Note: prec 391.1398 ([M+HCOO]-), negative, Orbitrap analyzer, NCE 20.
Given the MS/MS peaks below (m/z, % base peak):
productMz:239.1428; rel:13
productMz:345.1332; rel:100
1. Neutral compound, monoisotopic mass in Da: 346.1416
2. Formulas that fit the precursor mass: C19H22O6 (-0.1 ppm), C13H28Cl2N2O4 (-2.9 ppm), C13H23F4N2O2P (-5.0 ppm); 39 CHNOPSFCl formulas within 5 ppm
3. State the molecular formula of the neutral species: C19H22O6
4. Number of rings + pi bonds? 9
5. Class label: Diterpenoids
6. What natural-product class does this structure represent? Terpenoids / Diterpenoids
7. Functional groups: carboxylic acid; lactone; alcohol
8. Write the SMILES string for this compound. C=C1CC23CC1(O)CCC2C12C=CC(O)C(C)(C(=O)O1)C2C3C(=O)O
9. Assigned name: Gibberellins
